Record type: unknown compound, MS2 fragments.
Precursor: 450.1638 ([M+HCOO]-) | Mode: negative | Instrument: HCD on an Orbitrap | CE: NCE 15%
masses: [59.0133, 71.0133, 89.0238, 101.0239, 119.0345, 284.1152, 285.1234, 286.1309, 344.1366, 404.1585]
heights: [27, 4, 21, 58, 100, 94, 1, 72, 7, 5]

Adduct [M+HCOO]- -> M = 450.1638 - 44.9982 = 405.1656 Da
Elemental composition C18H23N5O6 (+1.9 ppm, RDBE 10), picked from 63 formulas within 5 ppm.
So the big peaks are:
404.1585 C18H22N5O6-, loss of formic acid from the adduct (CH2O2)
344.1366 C16H18N5O4-, loss of C3H6O4
286.1309 C14H16N5O2-, loss of C5H8O6
284.1152 C14H14N5O2-, loss of C5H10O6
119.0345 C4H7O4-, loss of C15H17N5O4
101.0239 C4H5O3-, loss of C15H19N5O5
89.0238 C3H5O3-, loss of C16H19N5O5
71.0133 C3H3O2-, loss of C16H21N5O6
59.0133 C2H3O2-, loss of C17H21N5O6
Biosynthesis-based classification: Alkaloids > Pseudoalkaloids
Dominant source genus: Streptomyces
Identity: Roseoflavin, C18H23N5O6, structure [nH]1c(=O)nc2n(CC(O)C(O)C(O)CO)c3cc(N(C)C)c(C)cc3nc-2c1=O.
